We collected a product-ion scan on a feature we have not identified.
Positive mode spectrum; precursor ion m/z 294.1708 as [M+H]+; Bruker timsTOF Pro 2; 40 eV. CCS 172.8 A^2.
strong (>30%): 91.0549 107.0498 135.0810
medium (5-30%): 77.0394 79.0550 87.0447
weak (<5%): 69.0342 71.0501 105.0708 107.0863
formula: C16H23NO4
smiles: CCOc1cccc(CNC(=O)C2(OCC)CCOC2)c1
